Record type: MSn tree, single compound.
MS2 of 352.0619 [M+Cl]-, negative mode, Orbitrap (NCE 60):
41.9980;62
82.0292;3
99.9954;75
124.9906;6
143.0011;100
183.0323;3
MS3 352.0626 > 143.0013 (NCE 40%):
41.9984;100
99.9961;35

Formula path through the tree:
C16H16Cl2N3O2- -(C11H12ClNO)-> C5H4ClN2O-
Formula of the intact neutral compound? C16H16ClN3O2. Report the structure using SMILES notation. C(=O)(NC1CCC(=O)NC1c1ccccc1)c1cc(Cl)c[nH]1.
